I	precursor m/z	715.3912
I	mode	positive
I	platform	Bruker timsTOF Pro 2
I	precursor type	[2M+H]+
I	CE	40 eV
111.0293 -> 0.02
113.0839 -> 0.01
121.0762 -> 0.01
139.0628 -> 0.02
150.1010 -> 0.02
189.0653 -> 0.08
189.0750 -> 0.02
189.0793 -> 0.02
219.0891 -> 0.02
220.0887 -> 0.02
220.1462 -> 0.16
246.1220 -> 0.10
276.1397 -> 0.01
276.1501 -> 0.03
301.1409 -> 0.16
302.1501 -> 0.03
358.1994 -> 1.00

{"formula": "C17H23N7O2", "fragments": "358.1994 C17H24N7O2+, 301.1409 C14H17N6O2+, 220.1462 C12H18N3O+, 189.0653 C10H9N2O2+", "smiles": "n1(CC)cnnc1NC(=O)C1CCC(=O)N(C2CC2)C1c1nccn1C"}
